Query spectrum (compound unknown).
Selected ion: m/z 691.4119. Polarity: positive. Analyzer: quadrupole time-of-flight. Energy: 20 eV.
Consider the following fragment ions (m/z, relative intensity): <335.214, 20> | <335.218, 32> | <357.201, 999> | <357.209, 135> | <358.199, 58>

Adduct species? [2M+Na]+. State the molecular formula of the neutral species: C16H26N6O2. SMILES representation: CC(C)Cc1noc(CN2CCCC(O)(Cc3nncn3C)C2)n1.
